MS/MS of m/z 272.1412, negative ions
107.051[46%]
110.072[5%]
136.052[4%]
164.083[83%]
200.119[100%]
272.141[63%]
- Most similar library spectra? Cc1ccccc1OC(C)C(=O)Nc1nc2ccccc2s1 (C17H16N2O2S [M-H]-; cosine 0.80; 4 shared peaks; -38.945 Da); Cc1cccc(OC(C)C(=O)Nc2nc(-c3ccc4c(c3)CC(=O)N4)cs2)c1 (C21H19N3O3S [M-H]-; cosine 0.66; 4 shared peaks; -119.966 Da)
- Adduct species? [M-H]-
- Based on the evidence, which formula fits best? C15H19N3O2
- Precursor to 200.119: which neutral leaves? C3H4O2
- Identify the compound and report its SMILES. CCc1c[nH]nc1NC(=O)C(C)Oc1ccc(C)cc1
- Instrument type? Bruker timsTOF Pro 2
- Energy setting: 20 eV
- CCS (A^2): 169.8
